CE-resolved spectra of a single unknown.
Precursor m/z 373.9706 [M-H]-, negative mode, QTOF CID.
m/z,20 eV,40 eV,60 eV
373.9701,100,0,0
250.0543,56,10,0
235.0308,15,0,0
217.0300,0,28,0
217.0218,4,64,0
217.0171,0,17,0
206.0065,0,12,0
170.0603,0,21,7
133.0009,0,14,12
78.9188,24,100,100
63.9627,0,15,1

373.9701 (C13H13BrNO5S-) rules the low-energy spectrum, and 78.9188 (Br-) rules the high-energy one.
1. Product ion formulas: 250.0543 C12H12NO3S-, 235.0308 C11H9NO3S-, 217.0218 C11H7NO2S-, 170.0603 C11H8NO-, 78.9188 Br-, 63.9627 O2S-
2. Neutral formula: C13H14BrNO5S
3. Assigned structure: CS(=O)(=O)c1cc(C(=O)N2CCCC2C(=O)O)ccc1Br
